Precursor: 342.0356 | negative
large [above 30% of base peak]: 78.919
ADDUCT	[M-H]-
NEUTRAL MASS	343.0419
FORMULA	C14H18BrNO4
FRAGMENTS	78.919 Br-
DIAGNOSTIC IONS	78.919 = bromide
SMILES	COCC(NC(=O)c1cc(Br)cc(C(=O)O)c1)C(C)C
INSTRUMENT	Bruker timsTOF Pro 2
COLLISION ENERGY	40 eV
CCS	180.4
